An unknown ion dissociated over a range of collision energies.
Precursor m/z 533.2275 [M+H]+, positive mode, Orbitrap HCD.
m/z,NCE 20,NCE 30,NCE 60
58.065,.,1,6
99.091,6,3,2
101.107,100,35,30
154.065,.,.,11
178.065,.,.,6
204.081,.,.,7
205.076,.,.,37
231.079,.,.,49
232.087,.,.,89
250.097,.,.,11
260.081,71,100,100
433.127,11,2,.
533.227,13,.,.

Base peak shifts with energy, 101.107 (C5H13N2+) first, then 260.081 (C16H10N3O+) at the top of the ramp.
Question: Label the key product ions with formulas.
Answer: 433.127 C24H16F3N4O+, 260.081 C16H10N3O+, 232.087 C15H10N3+, 101.107 C5H13N2+
Question: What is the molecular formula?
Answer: C29H27F3N6O
Question: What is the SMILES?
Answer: Cc1ccc(C(=O)Nc2ccc(CN3CCN(C)CC3)c(C(F)(F)F)c2)cc1C#Cc1cnc2cccnn12
Question: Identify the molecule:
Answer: Ponatinib
